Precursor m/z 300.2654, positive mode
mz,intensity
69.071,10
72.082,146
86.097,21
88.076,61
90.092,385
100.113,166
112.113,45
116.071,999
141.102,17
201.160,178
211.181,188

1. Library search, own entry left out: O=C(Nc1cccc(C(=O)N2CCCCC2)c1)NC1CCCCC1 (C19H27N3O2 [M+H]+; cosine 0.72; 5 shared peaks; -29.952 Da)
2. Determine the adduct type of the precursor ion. [M+H]+
3. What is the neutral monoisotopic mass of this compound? 299.2573
4. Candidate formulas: C16H33N3O2 (+2.8 ppm)
5. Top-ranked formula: C16H33N3O2
6. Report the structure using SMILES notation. CC(C)C(CNC(=O)N(C)C(C)CO)N1CCCCCC1
7. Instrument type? Bruker timsTOF Pro 2
8. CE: 40 eV
9. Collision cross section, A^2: 176.0
